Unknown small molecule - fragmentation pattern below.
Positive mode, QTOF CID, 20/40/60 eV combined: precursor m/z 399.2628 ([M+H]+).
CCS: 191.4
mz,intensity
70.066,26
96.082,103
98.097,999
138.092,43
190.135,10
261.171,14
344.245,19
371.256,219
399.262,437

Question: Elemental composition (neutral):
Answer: C20H30N8O
Question: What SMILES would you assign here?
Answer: C(=O)(CCN1CCCCC1)NCC1CC2CCC(C1)N2c1nccn2nnnc12
